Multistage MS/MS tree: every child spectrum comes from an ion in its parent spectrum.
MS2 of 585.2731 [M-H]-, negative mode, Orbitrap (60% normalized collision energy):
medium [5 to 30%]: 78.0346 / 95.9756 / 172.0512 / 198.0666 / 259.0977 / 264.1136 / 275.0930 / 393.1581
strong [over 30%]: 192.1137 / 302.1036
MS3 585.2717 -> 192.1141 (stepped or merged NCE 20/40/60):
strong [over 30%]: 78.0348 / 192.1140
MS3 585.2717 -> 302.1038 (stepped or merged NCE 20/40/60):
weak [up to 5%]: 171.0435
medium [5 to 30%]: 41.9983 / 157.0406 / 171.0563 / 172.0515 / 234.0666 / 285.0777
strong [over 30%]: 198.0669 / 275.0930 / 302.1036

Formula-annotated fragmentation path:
C34H33N8O2- -(C24H19N5O)-> C10H14N3O-
C34H33N8O2- -(C17H21N3O)-> C17H12N5O-
Formula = C34H34N8O2
Name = PDGFRalpha kinase inhibitor 1
Smiles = Cc1ccc(NC(=O)c2ccc(CN(CCN(C)C)C(=O)c3cccnc3)cc2)cc1Nc1nccc(-c2cccnc2)n1
